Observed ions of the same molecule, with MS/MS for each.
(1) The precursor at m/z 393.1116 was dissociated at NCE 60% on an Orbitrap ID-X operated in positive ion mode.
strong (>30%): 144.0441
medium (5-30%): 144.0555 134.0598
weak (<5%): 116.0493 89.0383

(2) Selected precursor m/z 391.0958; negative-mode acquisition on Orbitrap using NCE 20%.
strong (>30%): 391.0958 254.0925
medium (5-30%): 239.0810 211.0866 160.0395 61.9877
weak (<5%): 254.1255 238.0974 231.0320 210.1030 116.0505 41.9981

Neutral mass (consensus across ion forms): 392.1043 from 393.1116 as [M+H]+, 392.1031 from 391.0958 as [M-H]-
Formula	C21H17ClN4O2
Fragments	from the [M+H]+ precursor, 144.0441 C9H6NO+
Smiles	O=C(c1cccc2[nH]ccc12)N1CCCC1c1nc(-c2cccc(Cl)c2)no1
Name	4-{2-[3-(3-CHLOROPHENYL)-1,2,4-OXADIAZOL-5-YL]PYRROLIDINE-1-CARBONYL}-1H-INDOLE
